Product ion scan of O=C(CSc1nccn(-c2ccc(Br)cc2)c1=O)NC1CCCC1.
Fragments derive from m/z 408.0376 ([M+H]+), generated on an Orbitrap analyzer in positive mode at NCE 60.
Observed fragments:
[
156.068/100.0
294.954/56.5 C11H8BrN2OS+
266.959/6.2 C10H8BrN2S+
322.948/4.5 C12H8BrN2O2S+
188.040/4.1 C10H8N2S+
222.987/3.8 C9H8BrN2+
155.060/3.0 C10H7N2+
233.979/2.4
]
